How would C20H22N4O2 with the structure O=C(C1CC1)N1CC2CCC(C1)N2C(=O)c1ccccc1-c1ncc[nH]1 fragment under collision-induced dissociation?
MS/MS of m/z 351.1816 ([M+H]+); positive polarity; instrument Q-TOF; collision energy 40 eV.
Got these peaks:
96.081	5	C6H10N+
113.108	7	C6H13N2+
143.061	2	C9H7N2+
163.123	2	C10H15N2+
164.107	2	C10H14NO+
171.056	100	C10H7N2O+
181.134	7	C10H17N2O+
CCS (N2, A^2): 179.8
